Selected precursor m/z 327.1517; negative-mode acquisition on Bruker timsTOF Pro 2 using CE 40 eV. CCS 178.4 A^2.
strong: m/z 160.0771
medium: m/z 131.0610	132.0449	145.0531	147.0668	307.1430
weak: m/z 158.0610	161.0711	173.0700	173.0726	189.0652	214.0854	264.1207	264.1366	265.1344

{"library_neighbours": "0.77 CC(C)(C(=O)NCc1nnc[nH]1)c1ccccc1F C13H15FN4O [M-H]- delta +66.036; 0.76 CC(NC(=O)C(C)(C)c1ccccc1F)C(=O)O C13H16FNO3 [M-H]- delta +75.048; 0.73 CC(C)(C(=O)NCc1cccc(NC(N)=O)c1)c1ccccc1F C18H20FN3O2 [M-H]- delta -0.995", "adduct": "[M-H]-", "candidate_formulas": "C11H23ClF2N6O (-0.1 ppm), C19H21FN2O2 (+0.8 ppm), C21H25ClO (-1.3 ppm), C15H17FN8 (+9.0 ppm); 40 CHNOPSFCl formulas within 10 ppm", "formula": "C19H21FN2O2", "precursor_ion": "C19H20FN2O2-", "fragments": "307.1430 C19H19N2O2-, 189.0652 C10H9N2O2-, 161.0711 C9H9N2O-, 160.0771 C10H10NO-, 147.0668 C9H9NO-, 145.0531 C9H7NO-, 132.0449 C8H6NO-, 131.0610 C8H7N2-", "smiles": "CC(=O)Nc1cccc(CNC(=O)C(C)(C)c2ccccc2F)c1", "name": "N-[(3-acetamidophenyl)methyl]-2-(2-fluorophenyl)-2-methylpropanamide"}
